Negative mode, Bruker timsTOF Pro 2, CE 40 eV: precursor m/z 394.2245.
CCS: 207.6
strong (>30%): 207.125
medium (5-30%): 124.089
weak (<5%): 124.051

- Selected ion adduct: [M-H]-
- Mass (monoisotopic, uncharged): 395.2321
- Possible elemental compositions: C18H34FNO7 (-0.4 ppm), C22H29N5O2 (-0.9 ppm), C19H30FN5O3 (-3.8 ppm); 36 CHNOPSFCl formulas within 10 ppm
- Molecular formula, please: C22H29N5O2
- Best-matching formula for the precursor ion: C22H28N5O2-
- Putative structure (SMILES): c1cnc(NC2CCN(C(=O)NC(c3ccccc3)C3CCC3)CC2)nc1OC
